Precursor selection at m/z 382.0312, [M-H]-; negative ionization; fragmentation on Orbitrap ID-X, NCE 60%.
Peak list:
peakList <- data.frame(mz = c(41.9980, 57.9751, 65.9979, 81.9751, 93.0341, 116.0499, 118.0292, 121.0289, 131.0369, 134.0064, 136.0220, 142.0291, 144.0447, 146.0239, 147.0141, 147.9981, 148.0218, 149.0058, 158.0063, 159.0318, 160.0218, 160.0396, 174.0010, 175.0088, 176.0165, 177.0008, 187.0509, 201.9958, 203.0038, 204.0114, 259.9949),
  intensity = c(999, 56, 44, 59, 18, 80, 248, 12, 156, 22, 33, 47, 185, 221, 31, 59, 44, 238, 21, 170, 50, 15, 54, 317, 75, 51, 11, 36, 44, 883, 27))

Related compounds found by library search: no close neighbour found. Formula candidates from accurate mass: C11H10N7O7P (+1.4 ppm), C20H12Cl2FN3 (-2.0 ppm), C18H13N3O3S2 (-3.5 ppm), C15H14ClF4NO2S (+3.9 ppm), C16H13ClF2N3O2P (-4.5 ppm); 88 CHNOPSFCl formulas within 5 ppm. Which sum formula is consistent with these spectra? C18H13N3O3S2. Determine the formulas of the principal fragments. 146.0239 C8H4NO2-; 118.0292 C7H4NO-; 41.9980 CNO-. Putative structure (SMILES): O=C1NC(c2ccc3c(c2)OCO3)Nc2c1sc(=S)n2-c1ccccc1.
